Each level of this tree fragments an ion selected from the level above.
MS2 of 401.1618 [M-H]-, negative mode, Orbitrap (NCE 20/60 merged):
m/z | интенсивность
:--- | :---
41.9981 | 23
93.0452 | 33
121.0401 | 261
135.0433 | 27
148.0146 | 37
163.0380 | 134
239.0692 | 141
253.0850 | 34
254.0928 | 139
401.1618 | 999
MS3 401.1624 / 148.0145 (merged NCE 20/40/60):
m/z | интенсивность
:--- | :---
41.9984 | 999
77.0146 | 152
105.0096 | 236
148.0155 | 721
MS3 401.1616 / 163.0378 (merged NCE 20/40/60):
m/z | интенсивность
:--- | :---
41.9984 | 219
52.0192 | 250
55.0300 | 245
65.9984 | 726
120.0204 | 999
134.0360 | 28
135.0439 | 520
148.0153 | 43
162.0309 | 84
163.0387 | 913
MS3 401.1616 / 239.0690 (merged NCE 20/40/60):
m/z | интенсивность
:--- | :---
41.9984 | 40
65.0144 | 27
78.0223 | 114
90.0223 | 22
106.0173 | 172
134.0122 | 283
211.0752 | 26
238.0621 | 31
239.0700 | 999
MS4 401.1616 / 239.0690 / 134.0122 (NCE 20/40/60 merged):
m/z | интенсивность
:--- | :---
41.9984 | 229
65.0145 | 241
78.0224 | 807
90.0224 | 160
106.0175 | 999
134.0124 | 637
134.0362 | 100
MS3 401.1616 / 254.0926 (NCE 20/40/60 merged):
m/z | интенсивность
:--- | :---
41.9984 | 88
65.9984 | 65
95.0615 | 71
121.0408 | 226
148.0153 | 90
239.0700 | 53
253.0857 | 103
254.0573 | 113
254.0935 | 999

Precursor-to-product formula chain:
C23H21N4O3-, minus C16H16NO gives C7H5N3O2-
C23H21N4O3-, minus C10H12NO gives C13H9N3O2-
C23H21N4O3-, minus C9H9NO gives C14H12N3O2-
{"formula": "C23H22N4O3", "smiles": "CC(NC(=O)c1cn(C)c2c(=O)n(Cc3ccccc3)c(=O)[nH]c12)c1ccccc1"}
